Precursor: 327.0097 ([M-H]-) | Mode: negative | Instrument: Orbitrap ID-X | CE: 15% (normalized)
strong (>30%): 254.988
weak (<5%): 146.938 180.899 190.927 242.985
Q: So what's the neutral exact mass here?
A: 328.0171
Q: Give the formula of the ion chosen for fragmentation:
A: C11H12BrN4O3-
Q: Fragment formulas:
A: 254.988 C8H8BrN4O-
Q: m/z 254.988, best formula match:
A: C8H8BrN4O-
Q: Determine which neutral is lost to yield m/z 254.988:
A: C3H4O2
Q: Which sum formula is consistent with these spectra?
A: C11H13BrN4O3
Q: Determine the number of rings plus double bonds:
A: 7
Q: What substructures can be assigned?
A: carboxylic acid, pyrazole, aryl bromide
Q: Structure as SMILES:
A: CC(C)c1nn2cnn(CCC(=O)O)c(=O)c2c1Br
Q: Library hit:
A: 3-[3-bromo-4-oxo-2-(propan-2-yl)pyrazolo[1,5-d][1,2,4]triazin-5(4H)-yl]propanoic acid
